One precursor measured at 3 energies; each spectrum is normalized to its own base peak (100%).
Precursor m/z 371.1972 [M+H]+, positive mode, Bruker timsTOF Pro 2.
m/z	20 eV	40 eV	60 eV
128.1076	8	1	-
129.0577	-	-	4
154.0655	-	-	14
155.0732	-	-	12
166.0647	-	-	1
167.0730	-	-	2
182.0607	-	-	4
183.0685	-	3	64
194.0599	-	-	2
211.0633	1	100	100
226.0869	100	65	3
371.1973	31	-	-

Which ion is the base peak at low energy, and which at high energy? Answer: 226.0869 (C14H12NO2+) and 211.0633 (C13H9NO2+), respectively.
Q: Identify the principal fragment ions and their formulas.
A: 226.0869 C14H12NO2+; 211.0633 C13H9NO2+; 183.0685 C12H9NO+; 155.0732 C11H9N+; 154.0655 C11H8N+
Q: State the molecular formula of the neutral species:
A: C21H26N2O4
Q: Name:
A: N-{[3-(2-hydroxyethyl)oxolan-3-yl]methyl}-2-[(2-methoxyphenyl)amino]benzamide
Q: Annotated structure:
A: COc1ccccc1Nc1ccccc1C(=O)NCC1(CCO)CCOC1
